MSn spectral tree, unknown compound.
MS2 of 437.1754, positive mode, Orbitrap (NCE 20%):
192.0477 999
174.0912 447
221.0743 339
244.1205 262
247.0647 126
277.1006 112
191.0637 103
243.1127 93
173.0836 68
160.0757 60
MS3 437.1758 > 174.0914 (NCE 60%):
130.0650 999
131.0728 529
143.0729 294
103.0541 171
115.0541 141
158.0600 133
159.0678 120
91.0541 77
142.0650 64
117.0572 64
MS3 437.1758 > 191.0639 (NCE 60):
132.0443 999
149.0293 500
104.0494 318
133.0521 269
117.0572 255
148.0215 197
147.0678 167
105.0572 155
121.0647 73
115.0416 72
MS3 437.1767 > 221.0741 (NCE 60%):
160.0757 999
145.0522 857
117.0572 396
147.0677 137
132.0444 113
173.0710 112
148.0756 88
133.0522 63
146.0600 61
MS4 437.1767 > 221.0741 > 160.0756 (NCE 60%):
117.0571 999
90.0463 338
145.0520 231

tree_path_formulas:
C22H25N6O2S+ -(C11H13N5OS)-> C11H12NO+
Adduct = [M+H]+
Formula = C22H24N6O2S
Class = Tetrazoles
Smiles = COc1ccc2c(CCNC(=O)C(C)Sc3nnnn3-c3cccc(C)c3)c[nH]c2c1
